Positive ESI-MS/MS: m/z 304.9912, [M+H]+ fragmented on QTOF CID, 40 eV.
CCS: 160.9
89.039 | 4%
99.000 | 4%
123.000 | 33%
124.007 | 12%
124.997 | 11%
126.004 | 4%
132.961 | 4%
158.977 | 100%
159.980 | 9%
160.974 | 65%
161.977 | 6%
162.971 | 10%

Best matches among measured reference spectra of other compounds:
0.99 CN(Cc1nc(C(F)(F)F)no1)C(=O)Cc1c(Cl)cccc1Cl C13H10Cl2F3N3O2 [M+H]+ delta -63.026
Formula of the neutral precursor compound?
C11H10Cl2N2O2S
Assign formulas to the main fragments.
158.977 C7H5Cl2+, 123.000 C7H4Cl+, 89.039 C7H5+
Candidate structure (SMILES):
Cc1ccn(S(=O)(=O)c2cc(Cl)c(Cl)cc2C)n1
What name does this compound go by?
1-(4,5-dichloro-2-methylbenzenesulfonyl)-3-methyl-1H-pyrazole
